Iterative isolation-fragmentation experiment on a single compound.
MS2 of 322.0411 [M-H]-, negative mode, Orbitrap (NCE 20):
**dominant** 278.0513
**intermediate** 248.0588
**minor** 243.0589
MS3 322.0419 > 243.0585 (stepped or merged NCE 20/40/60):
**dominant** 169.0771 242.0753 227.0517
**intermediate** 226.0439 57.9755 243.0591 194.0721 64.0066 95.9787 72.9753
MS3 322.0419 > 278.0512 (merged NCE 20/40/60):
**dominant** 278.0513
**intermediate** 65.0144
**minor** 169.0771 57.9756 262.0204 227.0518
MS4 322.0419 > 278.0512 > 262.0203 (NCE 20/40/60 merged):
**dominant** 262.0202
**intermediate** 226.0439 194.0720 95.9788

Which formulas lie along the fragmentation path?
C14H13ClN3O2S- -(CO2)-> C13H13ClN3S- -(CH4)-> C12H9ClN3S-
Molecular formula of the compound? C14H14ClN3O2S
What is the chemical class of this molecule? Thioethers / Aryl thioethers
Assigned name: Pirinixic acid
Structure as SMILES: Cc1cccc(Nc2cc(Cl)nc(SCC(=O)O)n2)c1C
